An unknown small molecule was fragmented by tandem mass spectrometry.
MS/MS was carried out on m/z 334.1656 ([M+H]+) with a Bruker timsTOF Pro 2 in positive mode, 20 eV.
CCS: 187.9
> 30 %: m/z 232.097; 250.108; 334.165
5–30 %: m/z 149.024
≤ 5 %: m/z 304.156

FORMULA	C18H23NO5
NAME	4-[4-(oxan-4-yloxy)piperidine-1-carbonyl]benzoic acid
SMILES	O=C(O)c1ccc(C(=O)N2CCC(OC3CCOCC3)CC2)cc1
